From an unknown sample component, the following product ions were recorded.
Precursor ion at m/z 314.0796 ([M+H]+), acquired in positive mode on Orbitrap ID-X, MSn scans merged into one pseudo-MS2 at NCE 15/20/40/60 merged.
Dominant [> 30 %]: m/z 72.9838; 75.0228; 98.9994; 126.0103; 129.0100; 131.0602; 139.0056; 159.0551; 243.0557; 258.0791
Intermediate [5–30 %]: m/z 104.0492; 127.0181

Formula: C15H12ClN5O
Smiles: CN(C(=O)c1nnn(-c2ccc(Cl)cc2)n1)c1ccccc1
